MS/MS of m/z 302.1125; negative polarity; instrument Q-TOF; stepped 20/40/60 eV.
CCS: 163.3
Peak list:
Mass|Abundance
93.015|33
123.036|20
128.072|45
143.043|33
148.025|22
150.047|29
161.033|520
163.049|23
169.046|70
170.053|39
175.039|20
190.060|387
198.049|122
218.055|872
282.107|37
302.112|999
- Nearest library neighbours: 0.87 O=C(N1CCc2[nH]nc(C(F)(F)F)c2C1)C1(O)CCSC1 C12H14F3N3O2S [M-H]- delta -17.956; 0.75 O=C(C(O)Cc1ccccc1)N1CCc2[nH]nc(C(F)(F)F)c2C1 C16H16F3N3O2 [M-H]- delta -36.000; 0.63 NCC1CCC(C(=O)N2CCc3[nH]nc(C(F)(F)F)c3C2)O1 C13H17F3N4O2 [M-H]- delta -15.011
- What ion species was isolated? [M-H]-
- Theoretical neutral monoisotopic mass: 303.1195
- Possible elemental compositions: C13H16F3N3O2 (+1.0 ppm), C11H13N9O2 (+1.8 ppm), C10H23ClFN3O2S (+4.7 ppm); 32 CHNOPSFCl formulas within 10 ppm
- Identify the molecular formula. C13H16F3N3O2
- What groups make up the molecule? amide, alcohol, pyrazole, trifluoromethyl
- Elucidated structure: CC(O)(C(=O)N1CCc2[nH]nc(C(F)(F)F)c2C1)C1CC1
